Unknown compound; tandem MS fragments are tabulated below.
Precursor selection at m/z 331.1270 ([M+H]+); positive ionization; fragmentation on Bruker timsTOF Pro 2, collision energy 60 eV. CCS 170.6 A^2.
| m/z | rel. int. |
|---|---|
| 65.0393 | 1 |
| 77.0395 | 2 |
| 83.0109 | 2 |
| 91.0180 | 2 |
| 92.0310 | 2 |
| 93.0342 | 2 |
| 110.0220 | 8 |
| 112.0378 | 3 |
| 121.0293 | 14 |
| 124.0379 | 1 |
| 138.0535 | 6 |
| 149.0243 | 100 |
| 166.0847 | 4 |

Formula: C15H17F3N2O3
Smiles: O=C(NC1CCN(CC(F)(F)F)CC1)c1cccc2c1OCO2
